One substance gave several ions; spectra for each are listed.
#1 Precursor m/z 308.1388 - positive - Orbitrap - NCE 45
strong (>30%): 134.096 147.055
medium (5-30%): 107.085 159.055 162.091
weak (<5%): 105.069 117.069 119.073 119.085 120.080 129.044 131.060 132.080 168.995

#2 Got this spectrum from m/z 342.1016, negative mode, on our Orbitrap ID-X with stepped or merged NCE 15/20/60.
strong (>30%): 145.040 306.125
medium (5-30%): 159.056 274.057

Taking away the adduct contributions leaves 307.1315 from 308.1388 as [M+H]+; 307.1322 from 342.1016 as [M+Cl]-.
Give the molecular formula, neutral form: C18H17N3O2
Fragmentation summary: from the [M+H]+ precursor, 162.091 C10H12NO+; 159.055 C9H7N2O+; 147.055 C8H7N2O+; 134.096 C9H12N+; 107.085 C8H11+
Structure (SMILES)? c1c(C)ccc(C)c1NC(=O)Cn1cnc2ccccc2c1=O
